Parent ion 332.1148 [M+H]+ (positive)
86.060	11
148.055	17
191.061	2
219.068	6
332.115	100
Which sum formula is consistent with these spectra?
C15H14FN5O3
Product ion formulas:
219.068 C10H8FN4O+; 86.060 C4H8NO+
Suggested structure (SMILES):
Cc1c(N2C(=O)C3CC(O)CN3C2=O)nnn1-c1ccc(F)cc1
Which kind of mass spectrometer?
Orbitrap ID-X
Which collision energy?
15% (normalized)
